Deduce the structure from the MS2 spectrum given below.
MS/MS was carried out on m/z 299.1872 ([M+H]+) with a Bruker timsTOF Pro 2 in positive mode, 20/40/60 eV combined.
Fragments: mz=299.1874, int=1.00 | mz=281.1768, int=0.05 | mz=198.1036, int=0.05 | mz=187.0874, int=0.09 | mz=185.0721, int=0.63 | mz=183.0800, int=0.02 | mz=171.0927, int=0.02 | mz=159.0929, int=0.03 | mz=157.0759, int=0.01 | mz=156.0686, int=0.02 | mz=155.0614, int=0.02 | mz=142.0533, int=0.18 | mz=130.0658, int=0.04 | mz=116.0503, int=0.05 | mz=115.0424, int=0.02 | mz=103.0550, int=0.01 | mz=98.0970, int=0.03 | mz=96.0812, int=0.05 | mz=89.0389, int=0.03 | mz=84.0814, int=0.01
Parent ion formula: C17H23N4O+. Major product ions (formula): 281.1768 C17H21N4+; 198.1036 C12H12N3+; 187.0874 C11H11N2O+; 185.0721 C11H9N2O+; 142.0533 C9H6N2+; 98.0970 C6H12N+; 96.0812 C6H10N+. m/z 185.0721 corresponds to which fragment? C11H9N2O+. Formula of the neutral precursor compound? C17H22N4O. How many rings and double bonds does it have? 9. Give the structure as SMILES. Cc1cc(C(=O)NCC2CCN(C)C2)nn1-c1ccccc1.
